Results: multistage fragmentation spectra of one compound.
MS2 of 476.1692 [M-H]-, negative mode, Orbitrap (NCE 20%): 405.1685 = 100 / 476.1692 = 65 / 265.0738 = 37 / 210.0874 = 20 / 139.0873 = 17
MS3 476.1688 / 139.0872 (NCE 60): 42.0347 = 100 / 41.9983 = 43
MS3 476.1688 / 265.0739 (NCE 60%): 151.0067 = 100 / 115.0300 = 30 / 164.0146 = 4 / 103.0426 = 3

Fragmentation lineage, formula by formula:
C22H27ClN5O5-, minus C15H16ClN3O4 gives C7H11N2O-
1. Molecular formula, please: C22H28ClN5O5
2. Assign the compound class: Peptidomimetics / Hybrid peptides
3. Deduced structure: CC(C)(C)C(NC(=O)c1ccc(N)c(Cl)c1)C(=O)N1CCCC1C(=O)NC(C#N)CC(=O)O
